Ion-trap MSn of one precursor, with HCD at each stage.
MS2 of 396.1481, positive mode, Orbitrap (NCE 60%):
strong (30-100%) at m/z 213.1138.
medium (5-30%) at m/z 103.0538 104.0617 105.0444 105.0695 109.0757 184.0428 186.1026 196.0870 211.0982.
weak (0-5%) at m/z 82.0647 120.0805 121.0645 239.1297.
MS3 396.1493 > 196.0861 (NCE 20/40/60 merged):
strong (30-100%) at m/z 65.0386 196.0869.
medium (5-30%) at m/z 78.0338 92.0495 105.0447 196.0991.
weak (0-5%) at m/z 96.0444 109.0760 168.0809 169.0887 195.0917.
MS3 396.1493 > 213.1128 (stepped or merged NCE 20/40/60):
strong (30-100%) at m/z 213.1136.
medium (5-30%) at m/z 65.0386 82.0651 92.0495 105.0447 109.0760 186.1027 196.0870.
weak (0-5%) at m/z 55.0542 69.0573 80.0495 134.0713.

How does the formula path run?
C20H22N5O2S+ -(C8H9NO2S)-> C12H13N4+
Q: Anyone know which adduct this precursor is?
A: [M+H]+
Q: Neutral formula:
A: C20H21N5O2S
Q: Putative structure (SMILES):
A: CC(Nc1nc(-c2cccnc2)nc2c1CCC2)c1cccc(S(N)(=O)=O)c1
